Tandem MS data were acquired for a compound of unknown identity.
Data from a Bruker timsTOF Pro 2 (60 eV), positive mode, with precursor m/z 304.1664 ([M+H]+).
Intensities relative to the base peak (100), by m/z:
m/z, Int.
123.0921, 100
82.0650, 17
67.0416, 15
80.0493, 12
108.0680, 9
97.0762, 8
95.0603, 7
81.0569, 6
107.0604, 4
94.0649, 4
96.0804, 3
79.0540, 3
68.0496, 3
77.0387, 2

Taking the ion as [M+H]+, the neutral mass is 304.1664 - 1.0073 = 303.1591 Da.
Formula: C16H21N3O3, +2.7 ppm, RDBE 8 (one of 20 candidates at 10 ppm).
Key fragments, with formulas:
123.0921 C7H11N2+, loss of C9H11NO3
108.0680 C6H8N2+, loss of C10H14NO3
107.0604 C6H7N2+, loss of C10H15NO3
97.0762 C5H9N2+, loss of C11H13NO3
95.0603 C5H7N2+, loss of C11H15NO3
82.0650 C5H8N+, loss of C11H14N2O3
81.0569 C5H7N+, loss of C11H15N2O3
80.0493 C5H6N+, loss of C11H16N2O3
67.0416 C4H5N+, loss of C12H17N2O3
Assign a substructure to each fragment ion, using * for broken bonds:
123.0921 *CCc1c(C)n[nH]c1C
108.0680 *Cc1c(C)n[nH]c1C
107.0604 *Cc1c(C)n[nH]c1C
97.0762 *c1c(C)n[nH]c1C
Hit: 2-(3,5-dimethyl-1H-pyrazol-4-yl)ethyl 4H,5H,6H,7H,8H-cyclohepta[d][1,2]oxazole-3-carboxylate, C16H21N3O3, Cc1n[nH]c(C)c1CCOC(=O)c1noc2c1CCCCC2
